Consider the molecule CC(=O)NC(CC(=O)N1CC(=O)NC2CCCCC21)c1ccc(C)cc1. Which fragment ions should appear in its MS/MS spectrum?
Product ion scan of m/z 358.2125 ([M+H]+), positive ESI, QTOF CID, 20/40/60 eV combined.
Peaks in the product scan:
strong (>30%): 98.097 120.082 145.066 153.103 162.092 181.098 204.103
medium (5-30%): 81.071
